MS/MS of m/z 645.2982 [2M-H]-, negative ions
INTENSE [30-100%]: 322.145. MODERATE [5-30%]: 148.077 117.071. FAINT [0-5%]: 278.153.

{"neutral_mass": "323.1521", "formula": "C20H21NO3", "fragments": "322.145 C20H20NO3-, 278.153 C19H20NO-, 148.077 C9H10NO-, 117.071 C9H9-", "rdbe": "11", "groups": "carboxylic acid; amide; benzene ring; pyrrolidine", "smiles": "C(=O)(c1cccc(C)c1C)N1CC(C(=O)O)C(c2ccccc2)C1", "name": "rac-(3R,4R)-1-(2,3-dimethylbenzoyl)-4-phenylpyrrolidine-3-carboxylic acid", "instrument": "Bruker timsTOF Pro 2", "collision_energy": "40 eV", "ccs": "255.8"}
